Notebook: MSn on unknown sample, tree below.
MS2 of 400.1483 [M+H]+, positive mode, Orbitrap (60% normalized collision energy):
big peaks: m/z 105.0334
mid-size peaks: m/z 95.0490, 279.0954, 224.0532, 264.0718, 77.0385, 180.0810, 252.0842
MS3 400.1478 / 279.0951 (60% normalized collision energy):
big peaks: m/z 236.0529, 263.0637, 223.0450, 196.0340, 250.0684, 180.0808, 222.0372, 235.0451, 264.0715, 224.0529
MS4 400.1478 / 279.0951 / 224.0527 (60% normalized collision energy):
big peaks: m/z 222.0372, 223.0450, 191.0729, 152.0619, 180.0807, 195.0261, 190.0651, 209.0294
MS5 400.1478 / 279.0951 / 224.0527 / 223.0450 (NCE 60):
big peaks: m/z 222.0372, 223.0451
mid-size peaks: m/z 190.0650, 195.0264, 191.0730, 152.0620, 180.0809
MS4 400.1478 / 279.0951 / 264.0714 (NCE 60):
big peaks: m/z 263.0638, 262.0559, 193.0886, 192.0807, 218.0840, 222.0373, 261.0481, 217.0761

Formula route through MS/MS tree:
C24H22N3OS+, minus C7H7NO gives C17H15N2S+, minus C3H5N gives C14H10NS+, minus H gives C14H9NS+
C24H22N3OS+, minus C7H7NO gives C17H15N2S+, minus CH3 gives C16H12N2S+
FORMULA: C24H21N3OS
SMILES: CCc1nc(-c2cccc(C)c2)c(-c2ccnc(NC(=O)c3ccccc3)c2)s1
